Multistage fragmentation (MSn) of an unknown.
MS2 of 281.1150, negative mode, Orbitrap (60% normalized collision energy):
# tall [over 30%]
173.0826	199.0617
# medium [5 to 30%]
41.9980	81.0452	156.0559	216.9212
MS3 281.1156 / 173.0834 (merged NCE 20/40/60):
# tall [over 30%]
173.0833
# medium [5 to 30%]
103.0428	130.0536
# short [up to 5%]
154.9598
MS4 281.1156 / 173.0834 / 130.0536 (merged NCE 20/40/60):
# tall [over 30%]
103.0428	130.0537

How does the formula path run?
C14H13N6O-, minus C5H4N2O gives C9H9N4-, minus CH3N2 gives C8H6N2-
- Fragmented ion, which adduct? [M-H]-
- what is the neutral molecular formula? C14H14N6O
- 2D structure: Cc1nc(-c2cccc(NC(=O)c3cnn(C)c3)c2)n[nH]1
